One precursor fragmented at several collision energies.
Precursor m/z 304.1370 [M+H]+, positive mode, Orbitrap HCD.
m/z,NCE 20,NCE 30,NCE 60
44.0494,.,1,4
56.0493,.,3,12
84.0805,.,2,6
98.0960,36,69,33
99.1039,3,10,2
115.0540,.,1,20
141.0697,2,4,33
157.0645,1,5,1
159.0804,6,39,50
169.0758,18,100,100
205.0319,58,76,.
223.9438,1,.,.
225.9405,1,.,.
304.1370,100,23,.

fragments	205.0319 C11H9O2S+, 141.0697 C11H9+, 98.0960 C6H12N+, 56.0493 C3H6N+
formula	C17H21NO2S
smiles	Cc1ccc2cc(S(=O)(=O)N3CCC(C)CC3)ccc2c1
